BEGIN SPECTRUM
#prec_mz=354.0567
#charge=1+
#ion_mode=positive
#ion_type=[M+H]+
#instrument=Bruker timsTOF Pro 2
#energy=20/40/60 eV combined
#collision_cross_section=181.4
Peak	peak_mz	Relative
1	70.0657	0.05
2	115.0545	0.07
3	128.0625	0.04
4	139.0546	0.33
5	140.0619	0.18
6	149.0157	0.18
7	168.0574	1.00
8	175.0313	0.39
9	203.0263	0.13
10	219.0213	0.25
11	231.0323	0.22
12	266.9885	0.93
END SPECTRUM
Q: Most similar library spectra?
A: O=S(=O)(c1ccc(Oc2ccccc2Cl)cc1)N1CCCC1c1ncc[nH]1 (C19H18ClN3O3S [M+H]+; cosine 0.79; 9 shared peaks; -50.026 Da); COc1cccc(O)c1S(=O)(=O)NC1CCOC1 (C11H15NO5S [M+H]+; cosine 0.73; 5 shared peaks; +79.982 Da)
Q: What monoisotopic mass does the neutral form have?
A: 353.0489
Q: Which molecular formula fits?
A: C16H16ClNO4S
Q: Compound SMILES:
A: O=S(=O)(NC1CCOC1)c1ccc(Oc2ccccc2Cl)cc1
